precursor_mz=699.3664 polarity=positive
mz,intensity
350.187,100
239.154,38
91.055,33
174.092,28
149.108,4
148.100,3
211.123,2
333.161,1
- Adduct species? [2M+H]+
- Give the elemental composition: C21H23N3O2
- What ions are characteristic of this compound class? 91.055 = benzyl/tropylium
- What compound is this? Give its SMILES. O=C1CCC(C(=O)N2CCCN(Cc3ccccc3)c3ccccc32)N1
- MS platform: Bruker timsTOF Pro 2
- Collision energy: stepped 20/40/60 eV
- CCS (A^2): 254.8
